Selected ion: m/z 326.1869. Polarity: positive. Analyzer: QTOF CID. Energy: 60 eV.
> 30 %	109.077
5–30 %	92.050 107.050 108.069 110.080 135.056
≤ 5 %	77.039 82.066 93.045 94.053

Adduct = [M+H]+
Formula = C19H23N3O2
Smiles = Cc1cnccc1NC(=O)NCc1ccccc1OC1CCCC1
